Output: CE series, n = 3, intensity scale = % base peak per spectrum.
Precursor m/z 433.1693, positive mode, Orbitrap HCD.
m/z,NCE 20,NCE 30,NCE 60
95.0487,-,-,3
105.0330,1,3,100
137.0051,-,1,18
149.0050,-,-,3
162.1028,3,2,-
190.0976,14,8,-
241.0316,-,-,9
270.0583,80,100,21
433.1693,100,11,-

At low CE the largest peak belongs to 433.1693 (C24H25N4O2S+); by high CE, 105.0330 (C7H5O+) is largest.
{"adduct": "[M+H]+", "formula": "C24H24N4O2S", "name": "1-{5-BENZOYL-4H,5H,6H,7H-THIENO[3,2-C]PYRIDINE-2-CARBONYL}-4-(PYRIDIN-2-YL)PIPERAZINE", "smiles": "O=C(c1ccccc1)N1CCc2sc(C(=O)N3CCN(c4ccccn4)CC3)cc2C1"}
